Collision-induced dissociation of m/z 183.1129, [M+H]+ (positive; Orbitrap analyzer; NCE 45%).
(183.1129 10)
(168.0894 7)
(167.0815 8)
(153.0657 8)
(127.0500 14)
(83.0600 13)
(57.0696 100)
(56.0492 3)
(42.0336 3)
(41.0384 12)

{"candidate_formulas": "C9H14N2O2 (+0.5 ppm)", "formula": "C9H14N2O2", "smiles": "Cn1nc(C(C)(C)C)cc1C(=O)O"}
